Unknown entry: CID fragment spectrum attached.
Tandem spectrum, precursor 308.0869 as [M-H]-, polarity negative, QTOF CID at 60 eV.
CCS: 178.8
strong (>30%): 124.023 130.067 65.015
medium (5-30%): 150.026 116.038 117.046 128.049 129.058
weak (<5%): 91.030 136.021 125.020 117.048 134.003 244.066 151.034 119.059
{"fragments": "150.026 C7H6N2S-; 130.067 C9H8N-; 129.058 C9H7N-; 128.049 C9H6N-; 124.023 C6H6NS-", "formula": "C17H15N3OS", "rdbe": "12", "smiles": "Cc1sc(NC(=O)Cc2c[nH]c3ccccc23)c(C#N)c1C", "name": "N-(3-cyano-4,5-dimethylthiophen-2-yl)-2-(1H-indol-3-yl)acetamide"}
